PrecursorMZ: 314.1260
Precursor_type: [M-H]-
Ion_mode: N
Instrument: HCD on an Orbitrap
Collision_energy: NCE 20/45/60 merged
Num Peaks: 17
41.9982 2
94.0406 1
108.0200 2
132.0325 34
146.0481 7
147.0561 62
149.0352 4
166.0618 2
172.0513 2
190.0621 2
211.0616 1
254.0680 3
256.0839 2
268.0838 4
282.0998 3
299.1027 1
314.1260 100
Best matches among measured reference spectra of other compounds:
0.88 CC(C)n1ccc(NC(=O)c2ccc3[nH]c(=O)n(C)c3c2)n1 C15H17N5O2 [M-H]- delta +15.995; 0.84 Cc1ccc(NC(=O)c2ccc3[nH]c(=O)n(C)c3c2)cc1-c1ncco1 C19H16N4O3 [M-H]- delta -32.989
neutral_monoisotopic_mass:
315.1331
What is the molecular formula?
C15H17N5O3
Annotate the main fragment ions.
282.0998 C14H12N5O2-, 268.0838 C13H10N5O2-, 254.0680 C12H8N5O2-, 149.0352 C7H5N2O2-, 147.0561 C8H7N2O-
Propose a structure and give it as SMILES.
COCCn1ccc(NC(=O)c2ccc3c(c2)[nH]c(=O)n3C)n1
